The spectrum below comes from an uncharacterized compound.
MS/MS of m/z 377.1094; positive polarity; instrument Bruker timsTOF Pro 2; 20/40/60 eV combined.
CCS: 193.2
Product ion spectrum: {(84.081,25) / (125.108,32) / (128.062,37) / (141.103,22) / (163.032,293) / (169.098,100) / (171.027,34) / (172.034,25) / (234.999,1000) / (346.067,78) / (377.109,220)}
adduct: [M+H]+
neutral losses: CH5N (methylamine) to 346.067
formula: C19H21ClN2O2S
smiles: CNC(=O)C1CCCN(C(=O)c2cc(C)c(-c3cccc(Cl)c3)s2)C1
